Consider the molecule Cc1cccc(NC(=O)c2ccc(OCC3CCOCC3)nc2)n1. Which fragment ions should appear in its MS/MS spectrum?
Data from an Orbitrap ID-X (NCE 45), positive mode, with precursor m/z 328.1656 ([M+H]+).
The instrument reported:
99.080,100%(C6H11O+) 110.060,21%(C6H8NO+) 212.082,13%(C12H10N3O+) 310.155,11%(C18H20N3O2+) 109.076,11%(C6H9N2+) 122.023,10%(C6H4NO2+) 230.093,6%(C12H12N3O2+) 69.070,6%(C5H9+) 328.166,5%(C18H22N3O3+) 81.069,5%(C6H9+) 92.049,4%(C6H6N+) 57.033,3%(C3H5O+) 43.018,2%(C2H3O+)
